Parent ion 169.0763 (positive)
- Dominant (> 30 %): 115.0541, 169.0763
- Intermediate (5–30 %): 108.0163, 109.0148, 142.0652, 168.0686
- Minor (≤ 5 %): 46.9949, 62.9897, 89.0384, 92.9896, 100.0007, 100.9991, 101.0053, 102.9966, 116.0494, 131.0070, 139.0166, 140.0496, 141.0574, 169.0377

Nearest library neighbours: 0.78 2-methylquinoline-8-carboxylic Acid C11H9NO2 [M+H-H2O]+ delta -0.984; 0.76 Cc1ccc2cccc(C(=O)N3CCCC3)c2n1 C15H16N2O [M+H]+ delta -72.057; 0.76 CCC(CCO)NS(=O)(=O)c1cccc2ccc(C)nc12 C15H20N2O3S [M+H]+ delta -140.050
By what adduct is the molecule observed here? [M+H]+
Which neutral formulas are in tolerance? C11H8N2 (+1.6 ppm)
Anyone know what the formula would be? C11H8N2
Origin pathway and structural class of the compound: Alkaloids / Tryptophan alkaloids
Proposed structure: c1ccc2c(c1)[nH]c1cnccc12
Structure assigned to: 9H-Pyrido[3,4-B]indole
Detected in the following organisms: Streptomyces nigra, Eurycoma longifolia, Tribulus terrestris and others
MS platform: Orbitrap ID-X
Which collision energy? merged NCE 20/60/75
